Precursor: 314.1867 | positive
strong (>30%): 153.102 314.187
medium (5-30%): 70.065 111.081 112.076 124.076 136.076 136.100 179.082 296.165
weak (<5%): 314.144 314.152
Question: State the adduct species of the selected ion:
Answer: [M+H]+
Question: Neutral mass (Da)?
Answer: 313.1790
Question: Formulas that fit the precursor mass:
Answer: C9H25FN7O2P (+0.9 ppm), C11H23N9S (-0.9 ppm), C18H23N3O2 (+1.3 ppm), C15H24FN3O3 (-2.4 ppm), C15H27ClF3N (+3.2 ppm); 14 CHNOPSFCl formulas within 5 ppm
Question: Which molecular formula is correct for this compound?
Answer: C18H23N3O2
Question: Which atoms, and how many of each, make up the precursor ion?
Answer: C18H24N3O2+
Question: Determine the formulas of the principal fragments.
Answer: 179.082 C9H11N2O2+, 153.102 C8H13N2O+, 124.076 C7H10NO+, 112.076 C6H10NO+, 70.065 C4H8N+
Question: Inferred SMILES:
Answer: Cc1cc(C)c(NC(=O)N2CCCC2c2cc(C)no2)c(C)c1
Question: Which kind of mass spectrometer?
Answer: Orbitrap ID-X
Question: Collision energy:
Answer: NCE 20
